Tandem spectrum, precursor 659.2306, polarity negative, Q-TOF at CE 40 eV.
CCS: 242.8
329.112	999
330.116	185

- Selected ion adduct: [2M-H]-
- MONOISOTOPIC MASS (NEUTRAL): 330.1191
- Identify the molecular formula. C15H17F3N2O3
- For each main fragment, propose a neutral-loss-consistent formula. 329.112 C15H16F3N2O3-
